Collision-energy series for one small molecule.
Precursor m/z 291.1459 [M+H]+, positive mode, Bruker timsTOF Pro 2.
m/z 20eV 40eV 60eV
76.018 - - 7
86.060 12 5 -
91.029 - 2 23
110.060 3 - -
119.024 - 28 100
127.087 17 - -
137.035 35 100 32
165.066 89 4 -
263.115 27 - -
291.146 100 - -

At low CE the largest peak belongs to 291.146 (C14H19N4O3+); by high CE, 119.024 (C6H3N2O+) is largest.
- For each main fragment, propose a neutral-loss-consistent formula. 263.115 C12H15N4O3+, 165.066 C8H9N2O2+, 137.035 C6H5N2O2+, 127.087 C6H11N2O+, 119.024 C6H3N2O+, 91.029 C5H3N2+
- What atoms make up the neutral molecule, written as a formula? C14H18N4O3
- Enter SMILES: CCOc1ccc(NC(=O)N(C)c2c(C)noc2C)cn1
